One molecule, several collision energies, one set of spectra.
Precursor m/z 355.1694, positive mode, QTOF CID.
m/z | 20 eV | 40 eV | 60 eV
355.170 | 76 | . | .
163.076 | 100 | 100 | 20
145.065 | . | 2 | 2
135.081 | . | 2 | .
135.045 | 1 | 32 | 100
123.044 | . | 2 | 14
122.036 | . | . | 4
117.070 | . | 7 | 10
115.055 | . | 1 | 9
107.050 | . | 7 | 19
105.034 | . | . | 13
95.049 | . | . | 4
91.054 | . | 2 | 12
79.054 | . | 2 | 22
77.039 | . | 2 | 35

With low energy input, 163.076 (C10H11O2+) is the prominent product ion; with high energy input, 135.045 (C8H7O2+) is.
What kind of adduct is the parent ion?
[M+H]+
Identify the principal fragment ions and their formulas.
163.076 C10H11O2+, 135.045 C8H7O2+, 123.044 C7H7O2+, 117.070 C9H9+, 107.050 C7H7O+, 105.034 C7H5O+, 91.054 C7H7+, 79.054 C6H7+
Give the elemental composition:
C17H26N2O4S
Identify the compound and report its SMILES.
CS(=O)(=O)NC1CCCCC1NCc1cccc2c1OCCCO2
Common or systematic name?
N-(2-{[(3,4-dihydro-2H-1,5-benzodioxepin-6-yl)methyl]amino}cyclohexyl)methanesulfonamide
